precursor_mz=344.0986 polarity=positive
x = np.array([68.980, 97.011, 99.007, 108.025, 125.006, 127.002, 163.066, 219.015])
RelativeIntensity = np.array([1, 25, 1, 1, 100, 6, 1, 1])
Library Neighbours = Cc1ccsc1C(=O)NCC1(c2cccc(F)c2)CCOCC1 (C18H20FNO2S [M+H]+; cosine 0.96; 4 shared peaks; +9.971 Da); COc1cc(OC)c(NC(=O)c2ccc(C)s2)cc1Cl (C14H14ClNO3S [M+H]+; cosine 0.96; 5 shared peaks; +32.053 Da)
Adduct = [M+H]+
Formula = C16H14FN5OS
Fragments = 125.006 C6H5OS+; 97.011 C5H5S+
Smiles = Cc1ccsc1C(=O)Nc1cc(-n2nnnc2C2CC2)ccc1F
Instrument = Bruker timsTOF Pro 2
Collision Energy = 60 eV
Ccs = 181.4
